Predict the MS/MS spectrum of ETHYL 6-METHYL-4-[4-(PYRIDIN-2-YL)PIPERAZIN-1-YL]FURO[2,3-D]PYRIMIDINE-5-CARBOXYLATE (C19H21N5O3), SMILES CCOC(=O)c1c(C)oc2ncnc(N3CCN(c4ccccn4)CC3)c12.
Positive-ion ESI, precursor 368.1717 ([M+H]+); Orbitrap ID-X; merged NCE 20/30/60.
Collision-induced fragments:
mz:220.0716 | y:1000;
mz:248.1029 | y:889;
mz:368.1712 | y:577;
mz:146.0709 | y:126;
mz:121.0757 | y:121;
mz:202.0608 | y:75;
mz:174.0660 | y:66;
mz:147.0914 | y:52;
mz:175.0499 | y:27
